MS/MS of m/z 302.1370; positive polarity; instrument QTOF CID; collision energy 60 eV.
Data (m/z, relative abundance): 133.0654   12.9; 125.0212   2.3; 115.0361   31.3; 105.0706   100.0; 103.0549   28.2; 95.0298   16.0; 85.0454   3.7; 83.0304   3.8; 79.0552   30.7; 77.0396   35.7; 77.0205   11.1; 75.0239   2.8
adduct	[M+H]+
formula	C15H18F3NO2
smiles	Cc1cccc(C(=O)N2CCC(O)(C(F)(F)F)CC2)c1C
